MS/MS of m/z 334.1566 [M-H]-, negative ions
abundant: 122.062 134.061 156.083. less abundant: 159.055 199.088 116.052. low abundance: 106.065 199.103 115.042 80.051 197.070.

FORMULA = C20H21N3O2
FRAGMENTS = 156.083 C11H10N-; 134.061 C8H8NO-; 122.062 C7H8NO-
SMILES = C=CCn1cc(C(=O)NCc2c(C)cc(C)[nH]c2=O)c2ccccc21
INSTRUMENT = Bruker timsTOF Pro 2
COLLISION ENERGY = 40 eV
CCS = 190.5
